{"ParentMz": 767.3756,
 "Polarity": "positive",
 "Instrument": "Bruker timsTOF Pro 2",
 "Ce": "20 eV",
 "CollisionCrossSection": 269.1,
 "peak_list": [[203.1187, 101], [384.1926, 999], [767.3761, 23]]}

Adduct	[2M+H]+
Formula	C21H25N3O4
Precursor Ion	C42H51N6O8+
Groups	amide, lactam, methoxy, aniline nitrogen, benzene ring
Smiles	O(C)c1ccc(OC)c(NC(=O)C(C)Nc2cccc(N3CCCC3=O)c2)c1
